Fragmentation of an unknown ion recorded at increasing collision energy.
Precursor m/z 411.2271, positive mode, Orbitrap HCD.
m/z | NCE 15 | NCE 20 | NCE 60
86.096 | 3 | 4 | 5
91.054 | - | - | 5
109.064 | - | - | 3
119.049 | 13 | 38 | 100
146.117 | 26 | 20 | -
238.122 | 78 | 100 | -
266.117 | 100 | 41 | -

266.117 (C17H16NO2+) is most intense at low collision energy but is overtaken by 119.049 (C8H7O+) at high collision energy.
ADDUCT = [M+H]+
FORMULA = C24H30N2O4
SMILES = COC(=O)C(CC(C)C)NC(=O)C(Cc1ccccc1)NC(=O)c1ccc(C)cc1
